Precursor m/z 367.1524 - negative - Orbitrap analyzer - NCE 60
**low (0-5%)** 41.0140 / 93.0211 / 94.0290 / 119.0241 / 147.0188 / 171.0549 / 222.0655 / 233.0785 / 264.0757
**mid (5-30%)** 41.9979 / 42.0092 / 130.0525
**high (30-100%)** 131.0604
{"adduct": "[M-H]-", "neutral_mass": "368.1597", "precursor_ion": "C18H19N6O3-", "fragments": "41.9979 CNO-", "diagnostic_ions": "41.9979 = cyanate", "formula": "C18H20N6O3", "rdbe": "12", "groups": "amide, methoxy, benzene ring, pyridine", "smiles": "COCCOc1cc(C(=O)NCc2nnnn2-c2ccc(C)cc2)ccn1"}
